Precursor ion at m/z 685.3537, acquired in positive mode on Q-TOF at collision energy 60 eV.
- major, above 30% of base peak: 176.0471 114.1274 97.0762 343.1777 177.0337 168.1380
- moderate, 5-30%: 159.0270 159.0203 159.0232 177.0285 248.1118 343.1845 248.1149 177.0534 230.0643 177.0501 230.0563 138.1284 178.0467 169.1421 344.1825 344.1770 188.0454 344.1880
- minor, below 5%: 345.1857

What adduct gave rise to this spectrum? [2M+H]+
Formula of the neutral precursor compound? C15H26N4O3S
Annotate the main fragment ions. 176.0471 C5H10N3O2S+; 168.1380 C10H18NO+; 138.1284 C9H16N+; 114.1274 C7H16N+; 97.0762 C5H9N2+
Key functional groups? amide, sulfonamide, piperidine, imidazole
Suggested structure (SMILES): CCC1CCCCN1C(=O)CCNS(=O)(=O)c1cn(C)c(C)n1
